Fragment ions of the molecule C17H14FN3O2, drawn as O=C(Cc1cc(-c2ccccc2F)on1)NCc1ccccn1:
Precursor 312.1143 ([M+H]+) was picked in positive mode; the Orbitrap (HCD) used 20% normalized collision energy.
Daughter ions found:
109.076 999 C6H9N2+
110.060 21
204.046 286 C11H7FNO2+
294.104 82 C17H13FN3O+
312.114 729 C17H15FN3O2+
